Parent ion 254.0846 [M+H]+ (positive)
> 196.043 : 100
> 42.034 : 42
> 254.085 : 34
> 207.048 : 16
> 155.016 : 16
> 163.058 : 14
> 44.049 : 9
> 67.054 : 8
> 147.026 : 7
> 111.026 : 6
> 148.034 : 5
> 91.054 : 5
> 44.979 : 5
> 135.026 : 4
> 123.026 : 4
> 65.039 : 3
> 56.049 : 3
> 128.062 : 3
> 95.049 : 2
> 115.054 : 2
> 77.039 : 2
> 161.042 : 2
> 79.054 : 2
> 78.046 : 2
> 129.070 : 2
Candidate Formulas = C12H15NO3S (+0.2 ppm), C10H17F2NS2 (+1.1 ppm), C12H13ClFN3 (-3.5 ppm), C9H16FNO4S (-4.3 ppm), C6H16N5O2PS (+4.3 ppm); 9 CHNOPSFCl formulas within 5 ppm
Formula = C12H15NO3S
Precursor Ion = C12H16NO3S+
Name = 6',7'-dihydrospiro[piperidine-4,4'-thieno[3,2-c]pyran]-2'-carboxylic acid
Smiles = C1CNCCC12OCCc1sc(C(=O)O)cc12
Instrument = Orbitrap ID-X, MSn scans merged into one pseudo-MS2
Collision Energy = merged NCE 20/30/40/60
